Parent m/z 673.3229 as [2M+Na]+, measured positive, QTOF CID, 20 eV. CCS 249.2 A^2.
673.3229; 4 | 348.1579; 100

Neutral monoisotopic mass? 325.1678
Q: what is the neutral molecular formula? C20H23NO3
Which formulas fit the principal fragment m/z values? 348.1579 C20H23NNaO3+
